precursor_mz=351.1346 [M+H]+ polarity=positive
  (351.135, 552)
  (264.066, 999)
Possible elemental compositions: C20H18N2O4 (+1.9 ppm), C17H25ClF2OS (-2.7 ppm), C13H26F3O3PS (-5.5 ppm), C15H18F4N2O3 (+5.6 ppm), C10H20Cl2N10 (+6.8 ppm); 85 CHNOPSFCl formulas within 10 ppm
Write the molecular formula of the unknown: C20H18N2O4
Formula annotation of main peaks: 264.066 C16H10NO3+
Neutral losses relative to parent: C4H9NO (morpholine) to 264.066
Which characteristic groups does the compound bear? amide; imide; benzene ring; morpholine
Structure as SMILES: O=C(c1ccc2c(c1)C(=O)N(Cc1ccccc1)C2=O)N1CCOCC1
Name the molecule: 2-benzyl-5-(morpholine-4-carbonyl)-2,3-dihydro-1H-isoindole-1,3-dione
MS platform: Bruker timsTOF Pro 2
Collision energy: 20 eV
CCS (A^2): 191.3
